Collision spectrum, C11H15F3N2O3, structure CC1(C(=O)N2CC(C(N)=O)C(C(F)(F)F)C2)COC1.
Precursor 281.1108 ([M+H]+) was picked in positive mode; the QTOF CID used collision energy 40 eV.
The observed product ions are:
69.033, Intensität 0.07 C4H5O+
98.040, Intensität 0.07
103.036, Intensität 0.11 C5H5F2+
109.026, Intensität 0.06 C4H4F3+
137.021, Intensität 0.08 C5H4F3O+
138.053, Intensität 0.30 C5H7F3N+
166.048, Intensität 1.00 C6H7F3NO+
192.027, Intensität 0.07 C7H5F3NO2+
